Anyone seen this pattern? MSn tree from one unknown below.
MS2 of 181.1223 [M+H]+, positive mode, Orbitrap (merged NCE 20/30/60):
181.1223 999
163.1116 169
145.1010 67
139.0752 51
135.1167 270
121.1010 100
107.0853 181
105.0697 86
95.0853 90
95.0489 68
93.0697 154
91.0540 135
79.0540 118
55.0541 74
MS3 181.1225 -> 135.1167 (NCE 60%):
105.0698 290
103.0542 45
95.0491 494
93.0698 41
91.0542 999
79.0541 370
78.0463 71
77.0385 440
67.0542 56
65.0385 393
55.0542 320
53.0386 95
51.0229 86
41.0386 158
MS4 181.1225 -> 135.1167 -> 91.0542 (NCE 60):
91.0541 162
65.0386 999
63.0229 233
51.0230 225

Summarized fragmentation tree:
C11H17O2+ -(CH2O2)-> C10H15+ -(C3H8)-> C7H7+
{"formula": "C11H16O2", "smiles": "CC1(C)CCCC2(C)OC(=O)C=C12", "name": "Dihydroactinidiolide"}
